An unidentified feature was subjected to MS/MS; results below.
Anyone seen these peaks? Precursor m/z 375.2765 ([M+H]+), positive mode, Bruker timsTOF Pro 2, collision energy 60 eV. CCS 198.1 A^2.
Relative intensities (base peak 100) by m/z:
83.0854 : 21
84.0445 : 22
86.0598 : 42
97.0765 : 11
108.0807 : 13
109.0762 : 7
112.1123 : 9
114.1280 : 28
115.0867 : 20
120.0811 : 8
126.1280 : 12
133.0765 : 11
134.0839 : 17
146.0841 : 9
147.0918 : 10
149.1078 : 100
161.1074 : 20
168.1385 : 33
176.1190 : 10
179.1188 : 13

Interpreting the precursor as [M+H]+ gives M = 375.2765 - 1.0073, i.e. 374.2692 Da.
18 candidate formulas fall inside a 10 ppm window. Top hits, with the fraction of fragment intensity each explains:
C21H34N4O2 +2.8 ppm, 100%
C16H32F2N8 -6.9 ppm, 57%
C14H31FN10O +6.9 ppm, 88%
C26H34N2 -8.0 ppm, 66%
C17H30N10 +10.0 ppm, 69%
Taking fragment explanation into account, C21H34N4O2 ranks highest (+2.8 ppm; RDBE 7).
Interpreting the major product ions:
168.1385 C10H18NO+, loss of C11H17N3O
161.1074 C10H13N2+, loss of C11H22N2O2
149.1078 C9H13N2+, loss of C12H22N2O2
114.1280 C7H16N+, loss of C14H19N3O2
86.0598 C4H8NO+, loss of C17H27N3O
84.0445 C4H6NO+, loss of C17H29N3O
83.0854 C6H11+, loss of C15H24N4O2
Candidate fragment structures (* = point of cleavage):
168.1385 *C(=O)CCN(C)C1CCCCC1
114.1280 *N(C)C1CCCCC1
86.0598 *C(=O)CCN(*)C
84.0445 *C(=O)CCN(*)C
Our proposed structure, CN(CCC(=O)N1CCc2c(ncn2C)C12CCOCC2)C1CCCCC1, matches the formula C21H34N4O2.
